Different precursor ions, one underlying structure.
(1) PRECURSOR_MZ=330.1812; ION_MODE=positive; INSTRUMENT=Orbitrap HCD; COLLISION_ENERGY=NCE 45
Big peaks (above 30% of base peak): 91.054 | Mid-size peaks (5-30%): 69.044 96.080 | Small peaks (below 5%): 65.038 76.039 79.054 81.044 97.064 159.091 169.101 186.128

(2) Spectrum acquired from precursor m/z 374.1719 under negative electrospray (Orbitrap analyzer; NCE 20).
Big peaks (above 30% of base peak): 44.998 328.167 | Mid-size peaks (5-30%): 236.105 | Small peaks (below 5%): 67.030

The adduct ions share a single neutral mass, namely 329.1739 from 330.1812 as [M+H]+; 329.1737 from 374.1719 as [M+HCOO]-.
formula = C18H23N3O3
fragments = from the [M+HCOO]- precursor, 328.167 C18H22N3O3-; 236.105 C11H14N3O3-
smiles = C1(Cn2ccnc2)CC(O)C(NC(=O)COCc2ccccc2)C1
